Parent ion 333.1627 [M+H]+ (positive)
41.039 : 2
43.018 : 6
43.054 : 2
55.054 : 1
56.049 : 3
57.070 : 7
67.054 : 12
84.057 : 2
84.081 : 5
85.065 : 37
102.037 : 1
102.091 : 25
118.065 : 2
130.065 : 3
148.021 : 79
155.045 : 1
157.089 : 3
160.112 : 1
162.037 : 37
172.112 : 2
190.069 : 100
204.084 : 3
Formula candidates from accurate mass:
C8H22F2N8O2S (-0.1 ppm), C18H24N2O2S (-1.3 ppm), C10H26ClFN6OS (-2.1 ppm), C20H25ClO2 (+3.4 ppm), C19H25O3P (+3.9 ppm); 26 CHNOPSFCl formulas within 5 ppm
What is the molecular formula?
C18H24N2O2S
Which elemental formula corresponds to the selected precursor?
C18H25N2O2S+
Top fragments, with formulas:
190.069 C11H12NS+, 162.037 C9H8NS+, 148.021 C8H6NS+, 102.091 C5H12NO+, 85.065 C5H9O+, 67.054 C5H7+, 57.070 C4H9+, 43.018 C2H3O+
Groups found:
amide; thioether; benzene ring; indole
Can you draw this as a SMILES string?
CCCn1cc(SCC(=O)NCC2CCCO2)c2ccccc21
Instrument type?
Orbitrap ID-X
Which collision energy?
NCE 60%
